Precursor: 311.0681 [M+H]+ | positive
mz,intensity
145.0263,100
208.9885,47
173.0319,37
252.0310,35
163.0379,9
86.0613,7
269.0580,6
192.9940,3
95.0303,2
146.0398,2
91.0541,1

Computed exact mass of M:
310.0599
Best-fit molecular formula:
C11H13F3N2O3S
Exercise: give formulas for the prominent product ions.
269.0580 C9H12F3N2O2S+; 252.0310 C9H9F3NO2S+; 208.9885 C7H4F3O2S+; 145.0263 C7H4F3+; 86.0613 C4H8NO+
Which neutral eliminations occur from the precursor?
C2H2O (ketene) to 269.0580
Structure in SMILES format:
CC(=O)NCCNS(=O)(=O)c1cccc(C(F)(F)F)c1
Instrument:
Bruker timsTOF Pro 2
Energy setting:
40 eV
CCS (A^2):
190.0
